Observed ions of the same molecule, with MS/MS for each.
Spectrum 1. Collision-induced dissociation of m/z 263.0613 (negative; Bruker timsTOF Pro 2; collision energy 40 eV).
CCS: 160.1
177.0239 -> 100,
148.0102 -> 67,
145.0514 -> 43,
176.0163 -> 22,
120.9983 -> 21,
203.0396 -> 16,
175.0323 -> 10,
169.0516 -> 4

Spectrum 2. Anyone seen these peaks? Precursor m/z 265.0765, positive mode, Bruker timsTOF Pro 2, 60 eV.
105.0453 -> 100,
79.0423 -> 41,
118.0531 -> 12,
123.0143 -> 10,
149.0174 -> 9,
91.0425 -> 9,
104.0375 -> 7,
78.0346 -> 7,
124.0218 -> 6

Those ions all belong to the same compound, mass 264.0686 from 263.0613 as [M-H]-, 264.0692 from 265.0765 as [M+H]+.
{"formula": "C11H12N4O2S", "fragments": "from the [M+H]+ precursor, 79.0423 C5H5N+, 78.0346 C5H4N+", "smiles": "COC(=O)C(C)Sc1n[nH]c(-c2cccnc2)n1", "name": "methyl 2-{[5-(pyridin-3-yl)-1H-1,2,4-triazol-3-yl]sulfanyl}propanoate"}
